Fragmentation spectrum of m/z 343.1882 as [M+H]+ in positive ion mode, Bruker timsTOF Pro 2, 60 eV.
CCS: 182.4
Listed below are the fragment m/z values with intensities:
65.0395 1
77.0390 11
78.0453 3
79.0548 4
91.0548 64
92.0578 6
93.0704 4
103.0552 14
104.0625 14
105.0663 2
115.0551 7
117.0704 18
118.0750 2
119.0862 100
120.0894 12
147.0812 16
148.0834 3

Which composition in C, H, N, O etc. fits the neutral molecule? C17H22N6O2. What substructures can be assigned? amide, benzene ring, piperazine. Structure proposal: Cc1cc(C)c(C(=O)N2CCN(C(=O)Cn3cnnn3)CC2)c(C)c1.
